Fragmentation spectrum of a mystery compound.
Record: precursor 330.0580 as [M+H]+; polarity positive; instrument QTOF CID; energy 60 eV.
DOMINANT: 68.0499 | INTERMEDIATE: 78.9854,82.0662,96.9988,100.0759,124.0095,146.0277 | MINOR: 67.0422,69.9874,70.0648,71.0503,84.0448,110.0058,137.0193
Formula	C12H15N3O4S2
Smiles	COC1CC(c2nc(-c3cccs3)no2)N(S(C)(=O)=O)C1
